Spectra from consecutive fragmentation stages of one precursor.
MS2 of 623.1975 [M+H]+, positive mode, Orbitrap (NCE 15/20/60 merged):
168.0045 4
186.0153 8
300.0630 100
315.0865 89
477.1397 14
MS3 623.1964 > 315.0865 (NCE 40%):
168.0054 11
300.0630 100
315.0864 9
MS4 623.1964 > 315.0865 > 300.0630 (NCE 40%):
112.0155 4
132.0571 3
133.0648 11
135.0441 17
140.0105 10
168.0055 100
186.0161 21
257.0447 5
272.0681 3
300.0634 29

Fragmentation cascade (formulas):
C29H35O15+ -(C12H20O9)-> C17H15O6+ -(CH3)-> C16H12O6+
{"formula": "C29H34O15", "np_class": "Shikimates and Phenylpropanoids > Flavonoids > Flavones", "name": "Pectolinarin", "smiles": "COc1ccc(-c2cc(=O)c3c(O)c(OC)c(OC4OC(COC5OC(C)C(O)C(O)C5O)C(O)C(O)C4O)cc3o2)cc1", "main_family": "Asteraceae"}
